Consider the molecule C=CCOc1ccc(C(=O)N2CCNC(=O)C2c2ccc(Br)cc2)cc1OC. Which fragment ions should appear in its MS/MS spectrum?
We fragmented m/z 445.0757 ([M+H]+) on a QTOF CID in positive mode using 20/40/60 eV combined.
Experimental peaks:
103.0548:11[C8H7+] 122.0368:13[C7H6O2+] 131.0496:10[C9H7O+] 135.0811:9[C9H11O+] 149.0242:7[C8H5O3+] 151.0396:13[C8H7O3+] 191.0711:100[C11H11O3+] 192.0697:21 193.0737:13 234.1130:27[C13H16NO3+] 417.0813:28[C20H22BrN2O3+] 445.0761:42[C21H22BrN2O4+]
